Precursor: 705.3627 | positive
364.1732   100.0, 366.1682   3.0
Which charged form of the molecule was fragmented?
[2M+Na]+
Determine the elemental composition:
C18H23N5O2
Instrument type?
Bruker timsTOF Pro 2
Energy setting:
20/40/60 eV combined
Collision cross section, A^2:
277.1
